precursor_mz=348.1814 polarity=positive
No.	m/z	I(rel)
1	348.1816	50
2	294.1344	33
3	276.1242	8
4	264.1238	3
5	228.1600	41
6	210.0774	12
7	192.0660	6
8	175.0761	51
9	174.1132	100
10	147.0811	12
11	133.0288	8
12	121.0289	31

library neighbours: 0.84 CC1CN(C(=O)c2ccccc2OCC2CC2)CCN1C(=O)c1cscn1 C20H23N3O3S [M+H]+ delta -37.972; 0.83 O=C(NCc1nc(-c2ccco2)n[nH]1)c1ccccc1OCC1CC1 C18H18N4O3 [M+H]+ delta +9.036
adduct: [M+H]+
formula: C19H25NO5
precursor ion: C19H26NO5+
fragments: 294.1344 C15H20NO5+; 175.0761 C11H11O2+; 174.1132 C8H16NO3+
rdbe: 8
smiles: O=C(O)CCN(C(=O)c1ccccc1OCC1CC1)C1CCOCC1
name: 3-{1-[2-(cyclopropylmethoxy)phenyl]-N-(oxan-4-yl)formamido}propanoic acid
instrument: Bruker timsTOF Pro 2
collision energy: 20 eV
ccs: 178.8
